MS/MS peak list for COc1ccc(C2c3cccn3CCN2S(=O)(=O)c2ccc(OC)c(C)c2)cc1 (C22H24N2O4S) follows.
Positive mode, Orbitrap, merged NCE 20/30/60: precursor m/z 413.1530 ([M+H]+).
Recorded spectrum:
    91.0538(16)
    95.0487(4)
    109.0644(5)
    121.0646(100)
    137.0594(9)
    139.0750(7)
    149.0706(13)
    185.0267(15)
    186.0911(9)
    227.1179(7)
    305.0955(12)
    413.1524(53)
